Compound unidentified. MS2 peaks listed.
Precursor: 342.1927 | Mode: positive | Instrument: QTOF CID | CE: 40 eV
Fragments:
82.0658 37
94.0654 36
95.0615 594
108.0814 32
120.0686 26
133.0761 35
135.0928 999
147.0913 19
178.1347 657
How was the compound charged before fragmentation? [M+H]+. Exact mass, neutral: 341.1852. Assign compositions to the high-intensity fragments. 178.1347 C10H16N3+, 135.0928 C8H11N2+, 95.0615 C5H7N2+. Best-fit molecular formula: C18H23N5O2. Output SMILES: C(N)(=O)c1ccccc1NC(=O)CN1CCC(Cc2cnn(C)c2)C1.
